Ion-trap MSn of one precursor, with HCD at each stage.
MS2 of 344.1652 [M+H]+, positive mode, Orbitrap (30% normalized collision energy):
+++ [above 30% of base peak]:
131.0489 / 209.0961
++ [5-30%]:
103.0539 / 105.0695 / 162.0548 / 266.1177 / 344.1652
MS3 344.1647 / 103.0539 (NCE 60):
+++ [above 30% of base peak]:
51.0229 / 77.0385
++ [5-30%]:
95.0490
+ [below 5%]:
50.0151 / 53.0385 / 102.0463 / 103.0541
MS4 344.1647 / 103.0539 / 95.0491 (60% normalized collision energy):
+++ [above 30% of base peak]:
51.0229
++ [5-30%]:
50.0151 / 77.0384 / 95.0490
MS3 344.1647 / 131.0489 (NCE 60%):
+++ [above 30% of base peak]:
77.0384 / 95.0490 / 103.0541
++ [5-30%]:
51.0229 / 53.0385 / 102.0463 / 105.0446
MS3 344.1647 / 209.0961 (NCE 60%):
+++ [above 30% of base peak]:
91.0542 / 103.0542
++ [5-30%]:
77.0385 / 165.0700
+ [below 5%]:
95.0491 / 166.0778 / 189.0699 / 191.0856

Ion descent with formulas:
C23H22NO2+, minus C15H15NO2 gives C8H7+
C23H22NO2+, minus C14H15NO gives C9H7O+
C23H22NO2+, minus C8H9NO gives C15H13O+
Formula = C23H21NO2
Smiles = N(C(=O)c1ccccc1CCc1ccccc1)c1cccc(C(C)=O)c1
